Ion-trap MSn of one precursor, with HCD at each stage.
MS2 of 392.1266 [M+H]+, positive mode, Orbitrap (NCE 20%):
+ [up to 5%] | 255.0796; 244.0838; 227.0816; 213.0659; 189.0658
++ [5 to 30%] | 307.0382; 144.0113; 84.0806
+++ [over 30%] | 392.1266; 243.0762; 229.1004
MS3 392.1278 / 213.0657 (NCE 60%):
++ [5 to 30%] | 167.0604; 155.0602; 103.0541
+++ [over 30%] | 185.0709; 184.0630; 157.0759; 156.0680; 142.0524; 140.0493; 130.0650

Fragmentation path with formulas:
C18H22N3O5S+, minus C6H13NO3S gives C12H9N2O2+
{"formula": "C18H21N3O5S", "smiles": "Cn1cc(S(=O)(=O)N2CCCCC2)cc1C(=O)Nc1ccc2c(c1)OCO2"}
